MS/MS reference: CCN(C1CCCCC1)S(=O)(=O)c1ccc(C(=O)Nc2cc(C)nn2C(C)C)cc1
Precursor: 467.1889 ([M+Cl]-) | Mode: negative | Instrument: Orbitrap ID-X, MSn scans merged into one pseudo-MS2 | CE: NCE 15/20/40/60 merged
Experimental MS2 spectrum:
strong (>30%): 241.1208
medium (5-30%): 139.9931 166.0973 199.0741 431.2104
weak (<5%): 80.0261 122.0354 245.1151 273.1099
